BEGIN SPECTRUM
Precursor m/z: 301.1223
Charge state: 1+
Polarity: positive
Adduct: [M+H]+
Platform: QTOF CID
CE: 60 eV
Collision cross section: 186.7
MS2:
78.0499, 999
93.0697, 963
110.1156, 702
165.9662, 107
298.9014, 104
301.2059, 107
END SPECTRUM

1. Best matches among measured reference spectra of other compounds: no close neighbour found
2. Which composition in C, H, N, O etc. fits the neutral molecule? C13H20N2O4S
3. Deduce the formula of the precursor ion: C13H21N2O4S+
4. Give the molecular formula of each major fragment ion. 93.0697 C7H9+
5. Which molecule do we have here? 2-methanesulfonamido-2-methyl-N-(4,5,6,7-tetrahydro-1-benzofuran-4-yl)propanamide
6. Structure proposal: CC(C)(NS(C)(=O)=O)C(=O)NC1CCCc2occc21
